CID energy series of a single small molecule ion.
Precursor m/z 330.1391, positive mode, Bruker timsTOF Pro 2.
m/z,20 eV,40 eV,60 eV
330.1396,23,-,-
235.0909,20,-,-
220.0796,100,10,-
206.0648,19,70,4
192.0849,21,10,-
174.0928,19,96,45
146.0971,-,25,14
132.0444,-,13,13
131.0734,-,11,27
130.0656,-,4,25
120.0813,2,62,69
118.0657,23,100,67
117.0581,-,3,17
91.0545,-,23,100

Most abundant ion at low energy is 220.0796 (C12H14NOS+); at high energy it is 91.0545 (C7H7+).
{"adduct": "[M+H]+", "fragments": "220.0796 C12H14NOS+; 206.0648 C11H12NOS+; 192.0849 C11H14NS+; 174.0928 C11H12NO+; 146.0971 C10H12N+; 132.0444 C8H6NO+; 131.0734 C9H9N+; 130.0656 C9H8N+", "formula": "C16H19N5OS", "smiles": "Cc1ccc(N2CCC(SCc3nnnn3C3CC3)C2=O)cc1"}
